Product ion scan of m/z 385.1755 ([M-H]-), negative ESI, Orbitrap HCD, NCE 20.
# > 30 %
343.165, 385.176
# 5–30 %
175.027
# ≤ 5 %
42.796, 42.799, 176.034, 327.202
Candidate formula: C21H26N2O5. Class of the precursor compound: Organoheterocyclic compounds > Benzoxazines > Benzoxazinones. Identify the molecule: Olodaterol. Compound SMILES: Oc1cc2c(c(C(O)CNC(C)(C)Cc3ccc(OC)cc3)c1)OCC(=O)N2.
